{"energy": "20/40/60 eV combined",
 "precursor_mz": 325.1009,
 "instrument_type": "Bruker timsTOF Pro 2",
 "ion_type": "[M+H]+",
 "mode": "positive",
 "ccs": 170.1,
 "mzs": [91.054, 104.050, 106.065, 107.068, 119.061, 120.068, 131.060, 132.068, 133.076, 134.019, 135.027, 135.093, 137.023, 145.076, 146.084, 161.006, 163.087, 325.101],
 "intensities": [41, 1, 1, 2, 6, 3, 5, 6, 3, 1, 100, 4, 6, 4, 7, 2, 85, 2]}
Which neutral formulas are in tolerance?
C10H18ClFN6OS (+0.3 ppm), C11H16N8S2 (-1.0 ppm), C18H16N2O2S (+1.2 ppm), C15H20ClF3S (+3.1 ppm), C14H22ClFO3S (-8.0 ppm); 71 CHNOPSFCl formulas within 10 ppm
Anyone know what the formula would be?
C18H16N2O2S
Characteristic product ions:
91.054 = benzyl/tropylium
Annotation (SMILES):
CN1C(=O)CN(C(=O)C2CSc3ccccc32)c2ccccc21
